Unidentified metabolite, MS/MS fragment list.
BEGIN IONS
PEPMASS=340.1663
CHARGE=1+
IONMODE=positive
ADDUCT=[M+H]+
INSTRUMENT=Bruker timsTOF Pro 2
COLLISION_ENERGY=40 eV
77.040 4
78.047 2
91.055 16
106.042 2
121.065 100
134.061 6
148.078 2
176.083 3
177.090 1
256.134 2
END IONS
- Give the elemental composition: C19H21N3O3
- Groups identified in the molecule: methoxy, aniline nitrogen, benzene ring
- Output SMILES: COc1cccc(COc2cccc(NCc3noc(C)n3)c2C)c1
